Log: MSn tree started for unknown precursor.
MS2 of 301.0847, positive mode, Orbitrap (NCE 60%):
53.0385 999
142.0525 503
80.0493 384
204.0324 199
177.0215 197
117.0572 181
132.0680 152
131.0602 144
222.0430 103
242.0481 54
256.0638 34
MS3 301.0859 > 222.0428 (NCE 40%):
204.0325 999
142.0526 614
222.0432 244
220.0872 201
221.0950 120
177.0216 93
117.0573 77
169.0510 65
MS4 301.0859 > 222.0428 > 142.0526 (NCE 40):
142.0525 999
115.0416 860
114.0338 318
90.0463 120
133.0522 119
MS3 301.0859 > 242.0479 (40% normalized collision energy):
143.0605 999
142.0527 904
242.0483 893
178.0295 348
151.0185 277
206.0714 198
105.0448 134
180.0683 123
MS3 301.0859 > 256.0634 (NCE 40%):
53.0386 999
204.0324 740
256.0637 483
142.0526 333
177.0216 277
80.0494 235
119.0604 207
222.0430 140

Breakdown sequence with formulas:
C15H14ClN4O+ -(C5H5N)-> C10H9ClN3O+ -(CH3ClNO)-> C9H6N2+
C15H14ClN4O+ -(C2H5NO)-> C13H9ClN3+
C15H14ClN4O+ -(CH3NO)-> C14H11ClN3+
1. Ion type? [M+H]+
2. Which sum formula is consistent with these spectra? C15H13ClN4O
3. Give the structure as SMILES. N#CC1(CC(=O)Nc2ccn(-c3ccccc3Cl)n2)CC1
